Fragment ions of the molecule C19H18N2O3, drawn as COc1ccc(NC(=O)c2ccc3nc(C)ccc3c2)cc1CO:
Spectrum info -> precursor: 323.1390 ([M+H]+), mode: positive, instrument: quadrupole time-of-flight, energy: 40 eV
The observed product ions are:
| m/z | rel. int. | ion |
|---|---|---|
| 307.1077 | 169 | C18H15N2O3+ |
| 279.1141 | 46 | C17H15N2O2+ |
| 275.1178 | 34 | C18H15N2O+ |
| 172.0757 | 109 | C11H10NO+ |
| 170.0607 | 999 | C11H8NO+ |
| 143.0735 | 649 | C10H9N+ |
| 142.0659 | 241 | C10H8N+ |
| 132.0450 | 28 | C8H6NO+ |
| 115.0546 | 60 |  |
